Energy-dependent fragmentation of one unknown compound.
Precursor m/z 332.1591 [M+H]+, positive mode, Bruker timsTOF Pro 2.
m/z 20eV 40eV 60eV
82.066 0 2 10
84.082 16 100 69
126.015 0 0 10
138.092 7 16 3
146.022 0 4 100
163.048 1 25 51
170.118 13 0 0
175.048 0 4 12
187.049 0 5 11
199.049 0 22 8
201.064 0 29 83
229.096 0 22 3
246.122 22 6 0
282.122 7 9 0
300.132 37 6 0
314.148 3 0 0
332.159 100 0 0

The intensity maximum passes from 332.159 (C15H21F3N3O2+) at low energy to 146.022 (C6H3F3N+) at high energy.
For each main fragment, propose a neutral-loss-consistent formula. 300.132 C14H17F3N3O+; 246.122 C11H15F3N3+; 229.096 C11H12F3N2+; 201.064 C9H8F3N2+; 199.049 C9H6F3N2+; 187.049 C8H6F3N2+; 175.048 C7H6F3N2+; 170.118 C9H16NO2+
Which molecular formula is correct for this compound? C15H20F3N3O2
Write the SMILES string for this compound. COCCC(=O)N1CCC(Nc2ccc(C(F)(F)F)cn2)CC1
